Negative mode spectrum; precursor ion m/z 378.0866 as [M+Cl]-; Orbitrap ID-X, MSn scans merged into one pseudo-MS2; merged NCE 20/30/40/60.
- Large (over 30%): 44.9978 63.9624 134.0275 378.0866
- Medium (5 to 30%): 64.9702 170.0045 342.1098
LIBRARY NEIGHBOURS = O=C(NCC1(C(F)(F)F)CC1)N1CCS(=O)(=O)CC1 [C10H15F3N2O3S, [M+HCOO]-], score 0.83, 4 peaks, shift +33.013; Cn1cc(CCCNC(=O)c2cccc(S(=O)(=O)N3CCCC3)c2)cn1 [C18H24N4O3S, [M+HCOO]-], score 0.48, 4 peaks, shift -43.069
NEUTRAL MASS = 343.1177
FORMULA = C12H20F3N3O3S
FRAGMENTS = 342.1098 C12H19F3N3O3S-, 134.0275 C4H8NO2S-, 64.9702 HO2S-, 63.9624 O2S-
SMILES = O=C(NCC1CCN(CC(F)(F)F)C1)N1CCS(=O)(=O)CC1
